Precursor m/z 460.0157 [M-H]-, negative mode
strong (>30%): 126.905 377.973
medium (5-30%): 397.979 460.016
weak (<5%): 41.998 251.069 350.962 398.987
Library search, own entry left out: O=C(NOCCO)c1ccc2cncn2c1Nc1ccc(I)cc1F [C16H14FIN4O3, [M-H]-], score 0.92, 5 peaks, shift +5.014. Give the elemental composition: C16H17FIN3O4. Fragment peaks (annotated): 397.979 C14H10FIN3O2-, 377.973 C14H9IN3O2-, 126.905 I-. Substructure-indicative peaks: 126.905 = iodide. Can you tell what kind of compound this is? Organoheterocyclic compounds > Pyridines and derivatives > Pyridinecarboxylic acids and derivatives. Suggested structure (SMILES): Cc1cc(C(=O)NOCCO)c(Nc2ccc(I)cc2F)n(C)c1=O. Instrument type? Orbitrap ID-X, MSn scans merged into one pseudo-MS2. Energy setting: stepped or merged NCE 20/30/40/60.
